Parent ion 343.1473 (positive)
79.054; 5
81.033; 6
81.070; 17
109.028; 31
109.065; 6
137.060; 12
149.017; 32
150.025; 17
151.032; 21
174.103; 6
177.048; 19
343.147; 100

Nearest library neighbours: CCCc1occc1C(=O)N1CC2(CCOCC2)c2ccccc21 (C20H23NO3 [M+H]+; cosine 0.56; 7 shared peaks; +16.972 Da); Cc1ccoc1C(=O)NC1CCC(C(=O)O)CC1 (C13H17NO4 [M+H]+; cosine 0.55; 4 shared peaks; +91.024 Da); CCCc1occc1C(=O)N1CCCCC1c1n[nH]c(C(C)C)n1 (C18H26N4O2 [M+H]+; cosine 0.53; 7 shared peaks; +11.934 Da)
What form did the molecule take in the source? [M+H]+
Based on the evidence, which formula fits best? C19H22N2O2S
What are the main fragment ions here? 177.048 C9H9N2S+, 151.032 C7H7N2S+, 150.025 C7H6N2S+, 149.017 C7H5N2S+, 137.060 C8H9O2+, 109.028 C6H5O2+, 81.070 C6H9+, 81.033 C5H5O+
Inferred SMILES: CCC(C)Oc1ccc(OCCSc2nc3ccccc3[nH]2)cc1
MS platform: Orbitrap ID-X
Collision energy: merged NCE 20/45/60
